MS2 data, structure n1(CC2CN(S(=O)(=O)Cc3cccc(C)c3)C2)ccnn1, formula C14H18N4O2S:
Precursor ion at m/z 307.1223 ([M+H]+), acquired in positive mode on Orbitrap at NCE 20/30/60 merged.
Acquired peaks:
79.0543 <7> <C6H7+>; 95.0494 <2>; 103.0545 <4> <C8H7+>; 105.0697 <100> <C8H9+>; 134.0960 <2>; 243.1605 <11>; 307.1225 <12> <C14H19N4O2S+>
